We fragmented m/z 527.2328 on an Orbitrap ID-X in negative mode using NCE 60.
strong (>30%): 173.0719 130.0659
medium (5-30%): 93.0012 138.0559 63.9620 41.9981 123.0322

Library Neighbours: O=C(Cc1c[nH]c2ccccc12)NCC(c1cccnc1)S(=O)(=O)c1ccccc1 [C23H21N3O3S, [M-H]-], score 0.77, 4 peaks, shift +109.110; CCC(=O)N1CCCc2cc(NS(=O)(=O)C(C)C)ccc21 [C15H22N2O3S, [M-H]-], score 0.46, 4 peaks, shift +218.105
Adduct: [M-H]-
Neutral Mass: 528.2406
Formula: C27H36N4O5S
Fragments: 173.0719 C10H9N2O-; 130.0659 C9H8N-; 93.0012 C2H5O2S-
Rdbe: 12
Groups: amide; methoxy; sulfonamide; benzene ring; pyridine; indole; piperidine
Smiles: c1ccc2c(C(=O)NCc3c(OC)cc(C)[nH]c3=O)c(C)n(C(C)C3CCN(S(=O)(=O)CC)CC3)c2c1
